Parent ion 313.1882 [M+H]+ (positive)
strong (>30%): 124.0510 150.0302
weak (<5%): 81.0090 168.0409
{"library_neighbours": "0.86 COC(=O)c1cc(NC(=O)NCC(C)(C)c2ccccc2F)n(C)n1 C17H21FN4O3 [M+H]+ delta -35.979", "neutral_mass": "312.1798", "formula": "C14H24N4O4", "fragments": "150.0302 C6H4N3O2+, 124.0510 C5H6N3O+", "smiles": "COC(=O)c1cc(NC(=O)NC(CO)CC(C)(C)C)n(C)n1", "name": "methyl 5-{[(1-hydroxy-4,4-dimethylpentan-2-yl)carbamoyl]amino}-1-methyl-1H-pyrazole-3-carboxylate", "instrument": "Bruker timsTOF Pro 2", "collision_energy": "40 eV"}
